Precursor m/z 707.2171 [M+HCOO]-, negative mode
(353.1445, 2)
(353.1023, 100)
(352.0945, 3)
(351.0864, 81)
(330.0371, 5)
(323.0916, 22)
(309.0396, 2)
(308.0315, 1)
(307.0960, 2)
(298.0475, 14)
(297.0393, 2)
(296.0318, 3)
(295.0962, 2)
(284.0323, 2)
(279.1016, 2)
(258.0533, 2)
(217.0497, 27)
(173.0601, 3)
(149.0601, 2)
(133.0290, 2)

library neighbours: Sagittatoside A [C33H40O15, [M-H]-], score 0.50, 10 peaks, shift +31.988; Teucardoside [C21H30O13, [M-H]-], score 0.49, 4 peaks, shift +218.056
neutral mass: 662.2211
formula: C32H38O15
precursor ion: C33H39O17-
class: Phenylpropanoids and polyketides / Flavonoids
np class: Shikimates and Phenylpropanoids; Flavonoids; Flavonols
name: Epimedoside A
smiles: CC(C)=CCc1c(OC2OC(CO)C(O)C(O)C2O)cc(O)c2c(=O)c(OC3OC(C)C(O)C(O)C3O)c(-c3ccc(O)cc3)oc12
reported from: Epimedium diphyllum, Vancouveria hexandra, Epimedium sagittatum, Epimedium brevicornu, among others
instrument: Orbitrap ID-X
collision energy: NCE 60%
